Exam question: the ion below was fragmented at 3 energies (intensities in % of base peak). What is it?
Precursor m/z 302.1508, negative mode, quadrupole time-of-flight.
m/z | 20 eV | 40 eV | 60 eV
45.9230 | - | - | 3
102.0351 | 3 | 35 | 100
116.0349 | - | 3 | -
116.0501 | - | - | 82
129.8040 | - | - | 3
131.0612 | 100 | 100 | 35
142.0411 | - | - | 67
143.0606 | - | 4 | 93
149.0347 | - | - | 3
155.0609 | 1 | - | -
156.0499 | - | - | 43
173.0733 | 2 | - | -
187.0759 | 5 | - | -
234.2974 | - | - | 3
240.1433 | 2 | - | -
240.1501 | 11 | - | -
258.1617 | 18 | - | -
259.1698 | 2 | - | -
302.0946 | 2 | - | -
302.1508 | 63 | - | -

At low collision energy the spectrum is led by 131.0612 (C8H7N2-); at high energy, 102.0351 (C7H4N-) takes over.
By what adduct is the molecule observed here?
[M-H]-
Give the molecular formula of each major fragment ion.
258.1617 C15H20N3O-; 240.1501 C15H18N3-; 143.0606 C9H7N2-; 142.0411 C8H4N3-; 131.0612 C8H7N2-; 116.0501 C8H6N-; 102.0351 C7H4N-
Write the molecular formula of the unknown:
C16H21N3O3
Output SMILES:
Cn1nc(C(=O)N(CC(=O)O)CC(C)(C)C)c2ccccc21
